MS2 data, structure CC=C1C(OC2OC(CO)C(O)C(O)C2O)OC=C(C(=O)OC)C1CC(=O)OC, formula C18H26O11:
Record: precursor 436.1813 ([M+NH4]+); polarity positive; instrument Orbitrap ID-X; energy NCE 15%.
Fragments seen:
239.0916 100
165.0548 71
225.0760 22
207.0653 14
257.1022 10
193.0493 4
151.0388 3
